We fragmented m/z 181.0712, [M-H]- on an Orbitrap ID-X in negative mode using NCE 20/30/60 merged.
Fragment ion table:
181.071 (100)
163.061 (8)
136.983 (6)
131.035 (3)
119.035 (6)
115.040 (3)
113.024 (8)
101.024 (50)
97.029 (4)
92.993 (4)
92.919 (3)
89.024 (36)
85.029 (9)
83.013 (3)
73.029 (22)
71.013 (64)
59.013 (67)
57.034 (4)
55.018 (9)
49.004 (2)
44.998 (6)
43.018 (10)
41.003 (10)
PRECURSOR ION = C6H13O6-
FRAGMENTS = 101.024 C4H5O3-, 71.013 C3H3O2-, 59.013 C2H3O2-
FORMULA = C6H14O6
GROUPS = alcohol
SMILES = OCC(O)C(O)C(O)C(O)CO
REPORTED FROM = Theonella swinhoei, Aronia melanocarpa, among others
